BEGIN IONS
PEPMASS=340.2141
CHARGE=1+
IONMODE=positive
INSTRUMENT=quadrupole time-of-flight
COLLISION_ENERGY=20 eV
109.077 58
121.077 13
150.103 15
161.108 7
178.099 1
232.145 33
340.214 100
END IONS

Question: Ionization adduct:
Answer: [M+H]+
Question: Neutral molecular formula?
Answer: C19H25N5O
Question: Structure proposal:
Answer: Cn1cnc2c1CCN(CC(=O)N1CCN(c3ccccc3)CC1)C2
